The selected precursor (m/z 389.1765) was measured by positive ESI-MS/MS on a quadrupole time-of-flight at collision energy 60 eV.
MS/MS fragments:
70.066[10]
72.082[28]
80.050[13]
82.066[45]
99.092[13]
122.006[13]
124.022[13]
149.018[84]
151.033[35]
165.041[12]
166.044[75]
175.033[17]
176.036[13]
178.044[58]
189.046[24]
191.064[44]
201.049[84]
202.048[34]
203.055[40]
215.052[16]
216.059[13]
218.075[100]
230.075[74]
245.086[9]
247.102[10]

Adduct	[M+H]+
Neutral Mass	388.1681
Precursor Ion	C18H25N6O2S+
Fragments	230.075 C12H12N3S+; 218.075 C11H12N3S+; 201.049 C11H9N2S+; 178.044 C8H8N3S+; 166.044 C7H8N3S+; 151.033 C7H7N2S+; 149.018 C7H5N2S+; 82.066 C5H8N+
Formula	C18H24N6O2S
Rdbe	10
Groups	amide, aniline nitrogen, urea, piperidine, pyrrolidine, thiophene, pyrimidine
Smiles	CCCC(NC(N)=O)C(=O)N1CC2C(C1)C2Nc1ncnc2scc(C)c12
